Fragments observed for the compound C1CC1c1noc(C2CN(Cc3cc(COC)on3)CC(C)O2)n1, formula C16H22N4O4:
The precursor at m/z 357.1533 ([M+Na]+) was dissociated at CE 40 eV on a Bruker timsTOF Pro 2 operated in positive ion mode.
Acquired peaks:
65.0389 2 C5H5+
68.0485 6 C4H6N+
70.0652 5 C4H8N+
81.0666 3
81.0719 2
83.0602 3 C4H7N2+
84.0444 10 C4H6NO+
84.0797 2 C5H10N+
88.0762 3 C4H10NO+
95.0604 34 C5H7N2+
111.0442 3 C6H7O2+
112.0766 100 C6H10NO+
121.0725 2
127.0864 2 C6H11N2O+
135.0918 2 C8H11N2+
137.0694 4 C5H10N2NaO+
137.0724 3 C7H9N2O+
140.0705 4 C7H10NO2+
222.1229 75 C11H16N3O2+
295.1442 3
